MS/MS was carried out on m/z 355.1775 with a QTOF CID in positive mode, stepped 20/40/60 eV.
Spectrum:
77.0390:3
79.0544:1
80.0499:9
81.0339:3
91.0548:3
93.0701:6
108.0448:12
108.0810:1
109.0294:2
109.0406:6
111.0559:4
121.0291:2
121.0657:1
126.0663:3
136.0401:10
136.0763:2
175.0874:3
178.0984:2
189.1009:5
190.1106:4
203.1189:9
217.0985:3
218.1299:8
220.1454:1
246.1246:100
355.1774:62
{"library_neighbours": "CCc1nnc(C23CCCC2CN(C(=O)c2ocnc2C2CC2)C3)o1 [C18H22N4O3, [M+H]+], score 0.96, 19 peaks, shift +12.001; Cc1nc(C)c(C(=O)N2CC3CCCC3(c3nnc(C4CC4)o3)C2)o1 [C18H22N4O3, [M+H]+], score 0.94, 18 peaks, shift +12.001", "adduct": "[M+H]+", "candidate_formulas": "C14H25F3N4OS (+0.3 ppm), C19H22N4O3 (+2.9 ppm), C15H27FO8 (+3.5 ppm), C19H22F4N2 (-4.8 ppm); 52 CHNOPSFCl formulas within 10 ppm", "formula": "C19H22N4O3", "fragments": "246.1246 C13H16N3O2+, 218.1299 C12H16N3O+, 203.1189 C12H15N2O+, 136.0401 C7H6NO2+, 109.0406 C5H5N2O+, 108.0448 C6H6NO+, 93.0701 C7H9+, 80.0499 C5H6N+", "smiles": "O=C(c1ocnc1C1CC1)N1CC2CCCC2(c2nnc(C3CC3)o2)C1"}
